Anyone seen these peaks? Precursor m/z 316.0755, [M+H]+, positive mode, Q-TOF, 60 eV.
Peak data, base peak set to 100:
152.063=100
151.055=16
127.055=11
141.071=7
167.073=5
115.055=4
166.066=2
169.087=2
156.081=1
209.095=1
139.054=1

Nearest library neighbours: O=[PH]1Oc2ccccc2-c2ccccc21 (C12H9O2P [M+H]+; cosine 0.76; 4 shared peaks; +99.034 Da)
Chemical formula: C15H13N3O3S
Annotate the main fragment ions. 152.063 C12H8+; 151.055 C12H7+
Write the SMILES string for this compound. Cc1nc(NS(=O)(=O)c2ccc(-c3ccccc3)cc2)no1
